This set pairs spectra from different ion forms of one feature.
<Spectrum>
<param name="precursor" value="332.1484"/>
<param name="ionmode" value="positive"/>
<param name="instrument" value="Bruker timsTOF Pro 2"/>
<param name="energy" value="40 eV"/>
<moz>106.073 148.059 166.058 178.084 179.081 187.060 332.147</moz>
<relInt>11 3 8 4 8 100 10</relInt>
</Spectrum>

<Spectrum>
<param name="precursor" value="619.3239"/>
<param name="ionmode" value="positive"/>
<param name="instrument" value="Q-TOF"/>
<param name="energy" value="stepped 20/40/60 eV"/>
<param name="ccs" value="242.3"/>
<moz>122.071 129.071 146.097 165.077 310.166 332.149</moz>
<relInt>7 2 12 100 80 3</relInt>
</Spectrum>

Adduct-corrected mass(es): 309.1592 from 332.1484 as [M+Na]+; 309.1583 from 619.3239 as [2M+H]+.
Formula	C17H19N5O
Fragments	from the [2M+H]+ precursor, 310.166 C17H20N5O+; 165.077 C7H9N4O+; 146.097 C10H12N+; 122.071 C6H8N3+
Smiles	O=C(NCc1nnc2n1CCC2)N1CC=C(c2ccccc2)C1
Name	3-phenyl-N-({5H,6H,7H-pyrrolo[2,1-c][1,2,4]triazol-3-yl}methyl)-2,5-dihydro-1H-pyrrole-1-carboxamide
